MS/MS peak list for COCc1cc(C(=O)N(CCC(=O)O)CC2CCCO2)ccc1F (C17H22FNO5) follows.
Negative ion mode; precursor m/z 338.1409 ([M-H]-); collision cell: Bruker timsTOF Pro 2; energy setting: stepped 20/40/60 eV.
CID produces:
Dominant (> 30 %): 266.1207 [C14H17FNO3-]. Intermediate (5–30 %): 107.0305 [C7H4F-]; 139.0567 [C8H8FO-]; 338.1412 [C17H21FNO5-]. Minor (≤ 5 %): 182.0624 [C9H9FNO2-].
Ion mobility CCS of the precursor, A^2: 179.8
